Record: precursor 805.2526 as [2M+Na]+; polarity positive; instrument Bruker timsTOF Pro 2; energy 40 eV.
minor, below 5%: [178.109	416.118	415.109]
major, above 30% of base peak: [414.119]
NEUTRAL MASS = 391.1299
FORMULA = C19H22ClN3O4
PRECURSOR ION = C38H44Cl2N6NaO8+
